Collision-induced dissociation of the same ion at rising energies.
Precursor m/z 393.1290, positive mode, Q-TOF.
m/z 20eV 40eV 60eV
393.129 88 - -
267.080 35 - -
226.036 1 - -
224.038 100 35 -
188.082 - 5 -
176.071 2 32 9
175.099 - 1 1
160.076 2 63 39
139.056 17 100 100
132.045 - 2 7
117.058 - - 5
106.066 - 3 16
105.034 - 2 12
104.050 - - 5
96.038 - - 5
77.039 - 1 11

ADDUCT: [M+H]+
FORMULA: C19H21FN2O4S
SMILES: c1cc(N2CCCC2=O)ccc1S(=O)(=O)N(C)Cc1ccc(OC)c(F)c1
NAME: N-[(3-fluoro-4-methoxyphenyl)methyl]-N-methyl-4-(2-oxopyrrolidin-1-yl)benzene-1-sulfonamide
